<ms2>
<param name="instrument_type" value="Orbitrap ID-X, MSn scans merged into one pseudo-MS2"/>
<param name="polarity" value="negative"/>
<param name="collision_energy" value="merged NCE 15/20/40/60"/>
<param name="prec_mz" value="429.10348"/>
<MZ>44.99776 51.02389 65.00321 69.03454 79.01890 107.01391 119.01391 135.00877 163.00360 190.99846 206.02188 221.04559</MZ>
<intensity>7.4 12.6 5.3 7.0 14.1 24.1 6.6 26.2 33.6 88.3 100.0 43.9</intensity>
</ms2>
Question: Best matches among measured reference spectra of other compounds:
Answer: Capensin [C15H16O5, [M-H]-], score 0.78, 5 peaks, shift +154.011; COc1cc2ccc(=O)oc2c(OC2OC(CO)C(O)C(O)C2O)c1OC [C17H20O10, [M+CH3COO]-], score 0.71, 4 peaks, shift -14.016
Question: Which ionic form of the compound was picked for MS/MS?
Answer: [M+HCOO]-
Question: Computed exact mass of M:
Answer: 384.1056
Question: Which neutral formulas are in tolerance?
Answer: C13H24F4O4S2 (+0.2 ppm), C17H20O10 (-1.0 ppm), C15H23Cl2F5O (+1.7 ppm), C14H20F4N4S2 (-3.3 ppm); 77 CHNOPSFCl formulas within 5 ppm
Question: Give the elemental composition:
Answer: C17H20O10
Question: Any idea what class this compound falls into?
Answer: Coumarins and derivatives / Coumarin glycosides
Question: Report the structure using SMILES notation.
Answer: COc1cc2ccc(=O)oc2c(OC)c1OC1OC(CO)C(O)C(O)C1O
Question: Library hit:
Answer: Calycanthoside
Question: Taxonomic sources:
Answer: Eleutherococcus senticosus, Salsola laricifolia and 1 more
